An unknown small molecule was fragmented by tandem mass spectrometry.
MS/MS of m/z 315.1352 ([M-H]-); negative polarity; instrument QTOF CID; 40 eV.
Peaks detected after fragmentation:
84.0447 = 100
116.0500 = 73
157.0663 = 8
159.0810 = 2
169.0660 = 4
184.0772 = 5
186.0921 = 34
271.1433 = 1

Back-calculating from [M-H]-, 315.1352 + 1.0073 yields a neutral mass of 316.1425 Da.
Elemental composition C17H20N2O4 (+0.5 ppm, RDBE 9), picked from 47 formulas within 10 ppm.
Taking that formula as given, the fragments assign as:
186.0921 C12H12NO-, loss of C5H7NO3
184.0772 C12H10NO-, loss of C5H9NO3
169.0660 C12H9O-, loss of C5H10N2O3
157.0663 C11H9O-, loss of C6H10N2O3
116.0500 C8H6N-, loss of C9H13NO4
84.0447 C4H6NO-, loss of C13H13NO3
Proposed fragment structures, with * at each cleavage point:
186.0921 *Cc1ccccc1CN1CCCC1=O
184.0772 *Cc1ccccc1CNC(=O)C1(*)CC1
116.0500 *Cc1ccccc1CN*
84.0447 *N1CCCC1=O
What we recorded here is 1-[({2-[(2-oxopyrrolidin-1-yl)methyl]phenyl}methyl)carbamoyl]cyclopropane-1-carboxylic acid, with formula C17H20N2O4 and SMILES O=C1CCCN1Cc1ccccc1CNC(=O)C1(C(=O)O)CC1.
